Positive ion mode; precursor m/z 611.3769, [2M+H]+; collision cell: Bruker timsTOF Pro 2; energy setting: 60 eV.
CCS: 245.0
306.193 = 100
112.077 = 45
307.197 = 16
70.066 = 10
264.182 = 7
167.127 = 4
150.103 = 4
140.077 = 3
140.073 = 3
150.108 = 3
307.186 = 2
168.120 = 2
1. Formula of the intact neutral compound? C15H23N5O2
2. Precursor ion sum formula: C30H47N10O4+
3. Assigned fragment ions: 306.193 C15H24N5O2+; 112.077 C6H10NO+; 70.066 C4H8N+
4. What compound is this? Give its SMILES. CCc1nnc2n1CC(NC(=O)C1CCCN1C(C)=O)CC2
5. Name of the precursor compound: (2S)-1-acetyl-N-{3-ethyl-5H,6H,7H,8H-[1,2,4]triazolo[4,3-a]pyridin-6-yl}pyrrolidine-2-carboxamide
